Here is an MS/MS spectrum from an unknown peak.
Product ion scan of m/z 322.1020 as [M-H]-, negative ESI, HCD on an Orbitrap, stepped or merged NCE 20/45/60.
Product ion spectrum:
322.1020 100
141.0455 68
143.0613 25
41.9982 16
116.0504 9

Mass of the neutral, [M-H]- basis: 322.1020 + 1.0073 = 323.1093 Da
Within 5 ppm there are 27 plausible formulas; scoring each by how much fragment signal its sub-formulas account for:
C18H17N3OS +0.1 ppm, 100%
C10H13N9O4 +0.7 ppm, 100%
C8H15F2N9OS +1.4 ppm, 100%
C15H15F2N3O3 +3.5 ppm, 100%
C18H17N3OS or C10H13N9O4? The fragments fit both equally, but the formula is C18H17N3OS (+0.1 ppm, RDBE 12).
Peak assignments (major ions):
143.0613 C9H7N2-, loss of C9H9NOS
141.0455 C9H5N2-, loss of C9H11NOS
116.0504 C8H6N-, loss of C10H10N2OS
41.9982 CNO-, loss of C17H16N2S; cyanate
Which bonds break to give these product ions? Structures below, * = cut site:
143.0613 *N=Cc1c[nH]c2ccccc12
141.0455 *N=Cc1c[nH]c2ccccc12
116.0504 *c1c[nH]c2ccccc12
Conclusion: N'-(1H-indol-3-ylmethylene)-4,5,6,7-tetrahydro-1-benzothiophene-3-carbohydrazide, C18H17N3OS, O=C(NN=Cc1c[nH]c2ccccc12)c1csc2c1CCCC2.
